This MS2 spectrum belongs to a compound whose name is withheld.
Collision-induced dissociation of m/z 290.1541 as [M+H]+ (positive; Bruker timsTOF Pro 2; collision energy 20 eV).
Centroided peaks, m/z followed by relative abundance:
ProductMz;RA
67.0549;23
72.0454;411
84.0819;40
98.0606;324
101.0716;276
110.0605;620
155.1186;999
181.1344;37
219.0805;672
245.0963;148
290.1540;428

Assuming [M+H]+, what neutral mass results? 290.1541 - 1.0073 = 289.1468 Da.
formula_candidates=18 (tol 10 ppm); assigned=C12H23N3O3S; error=+2.8 ppm; rdbe=3
Reading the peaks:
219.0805 C8H15N2O3S+, loss of pyrrolidine (C4H9N)
155.1186 C8H15N2O+, loss of C4H9NO2S
110.0605 C6H8NO+, loss of C6H16N2O2S
98.0606 C5H8NO+, loss of C7H16N2O2S
72.0454 C3H6NO+, loss of C9H18N2O2S
Substructure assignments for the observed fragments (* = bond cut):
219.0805 *S(=O)(=O)C1CCN(C(=O)N(C)C)CC1
155.1186 *C1CCN(C(=O)N(C)C)CC1
110.0605 *C(=O)N1CCC(*)CC1
72.0454 *C(=O)N(C)C
This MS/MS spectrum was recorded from CN(C)C(=O)N1CCC(S(=O)(=O)N2CCCC2)CC1, which has the formula C12H23N3O3S.
